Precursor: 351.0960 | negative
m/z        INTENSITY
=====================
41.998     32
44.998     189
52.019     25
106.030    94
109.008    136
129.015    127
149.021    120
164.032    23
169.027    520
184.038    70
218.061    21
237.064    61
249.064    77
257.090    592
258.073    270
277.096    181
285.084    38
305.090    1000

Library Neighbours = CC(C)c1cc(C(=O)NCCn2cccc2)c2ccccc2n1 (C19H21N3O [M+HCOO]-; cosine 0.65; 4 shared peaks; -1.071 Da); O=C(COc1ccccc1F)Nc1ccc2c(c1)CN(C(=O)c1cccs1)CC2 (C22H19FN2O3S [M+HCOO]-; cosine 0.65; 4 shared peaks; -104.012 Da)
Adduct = [M+HCOO]-
Formula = C16H13F3N2O
Fragments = 305.090 C16H12F3N2O-; 257.090 C15H11F2N2-; 169.027 C9H4F3-
Smiles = c1cc(C#CCNC(=O)CC2(C#N)CC2)ccc1C(F)(F)F
Instrument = Orbitrap ID-X, MSn scans merged into one pseudo-MS2
Collision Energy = NCE 15/20/40/60 merged
